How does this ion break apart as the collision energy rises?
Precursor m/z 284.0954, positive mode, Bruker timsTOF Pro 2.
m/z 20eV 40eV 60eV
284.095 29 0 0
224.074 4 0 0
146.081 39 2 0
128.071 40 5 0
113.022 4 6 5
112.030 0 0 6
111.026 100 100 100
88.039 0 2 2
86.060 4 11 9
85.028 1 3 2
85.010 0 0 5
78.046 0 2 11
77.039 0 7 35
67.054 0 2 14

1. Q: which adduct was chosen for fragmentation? [M+H]+
2. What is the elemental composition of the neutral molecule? C13H17NO4S
3. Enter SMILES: CC(C(=O)N1CCOC(CC(=O)O)C1)c1cccs1
